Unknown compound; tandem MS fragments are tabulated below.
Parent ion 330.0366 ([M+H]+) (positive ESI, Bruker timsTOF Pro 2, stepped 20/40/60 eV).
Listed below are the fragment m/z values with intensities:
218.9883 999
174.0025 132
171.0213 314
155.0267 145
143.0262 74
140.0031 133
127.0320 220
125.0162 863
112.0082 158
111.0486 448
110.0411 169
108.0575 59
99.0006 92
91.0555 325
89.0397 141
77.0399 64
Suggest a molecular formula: C14H13ClFNO3S
Give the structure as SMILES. S(=O)(=O)(Nc1ccccc1F)c1cc(Cl)c(C)cc1OC
Chemical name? 5-chloro-N-(2-fluorophenyl)-2-methoxy-4-methylbenzene-1-sulfonamide
